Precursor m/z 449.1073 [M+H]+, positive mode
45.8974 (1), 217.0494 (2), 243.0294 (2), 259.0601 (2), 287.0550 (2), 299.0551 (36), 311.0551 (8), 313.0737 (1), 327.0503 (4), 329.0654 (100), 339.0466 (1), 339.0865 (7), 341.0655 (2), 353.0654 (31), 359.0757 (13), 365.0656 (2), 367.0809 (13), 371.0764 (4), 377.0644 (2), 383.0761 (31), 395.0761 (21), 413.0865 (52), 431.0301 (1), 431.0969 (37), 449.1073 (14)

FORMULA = C21H20O11
CLASS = Flavonoids / Flavonoid glycosides
GROUPS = phenol, alcohol, benzene ring
NAME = Orientin
SMILES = O=c1cc(-c2ccc(O)c(O)c2)oc2c(C3OC(CO)C(O)C(O)C3O)c(O)cc(O)c12
REPORTED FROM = Passiflora incarnata, Vitex polygama, Trollius chinensis, Retama sphaerocarpa, among others
INSTRUMENT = Orbitrap ID-X
COLLISION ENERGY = NCE 30%
